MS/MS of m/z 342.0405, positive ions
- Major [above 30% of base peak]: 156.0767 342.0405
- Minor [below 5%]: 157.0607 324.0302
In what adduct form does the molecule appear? [M+H]+. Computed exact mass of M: 341.0334. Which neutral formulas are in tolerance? C14H13Cl2N3O3 (-0.5 ppm), C8H14ClF2NO9 (+2.1 ppm), C20H7NO5 (+2.3 ppm); 55 CHNOPSFCl formulas within 5 ppm. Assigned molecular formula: C14H13Cl2N3O3. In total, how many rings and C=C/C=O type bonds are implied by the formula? 9. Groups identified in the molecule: amide; methoxy; benzene ring; pyrimidine; aryl chloride. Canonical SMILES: COc1cc(OC)nc(NC(=O)Cc2c(Cl)cccc2Cl)n1. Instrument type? Orbitrap ID-X. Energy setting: 20% (normalized).
